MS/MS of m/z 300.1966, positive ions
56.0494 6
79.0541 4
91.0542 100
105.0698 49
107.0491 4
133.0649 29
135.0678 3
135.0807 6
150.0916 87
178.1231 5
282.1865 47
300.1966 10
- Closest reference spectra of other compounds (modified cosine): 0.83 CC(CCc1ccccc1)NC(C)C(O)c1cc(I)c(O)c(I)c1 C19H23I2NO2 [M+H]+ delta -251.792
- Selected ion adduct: [M+H]+
- State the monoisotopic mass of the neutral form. 299.1885
- Suggest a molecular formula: C19H25NO2
- Substructure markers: 91.0542 = benzyl/tropylium
- What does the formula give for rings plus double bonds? 8
- Compound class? Benzene and substituted derivatives / Phenylpropanes
- Name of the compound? Lopac-N-153
- Structure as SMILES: CC(CCc1ccccc1)NC(C)C(O)c1ccc(O)cc1
- Which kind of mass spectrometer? Orbitrap ID-X
- Energy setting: stepped or merged NCE 20/30/60
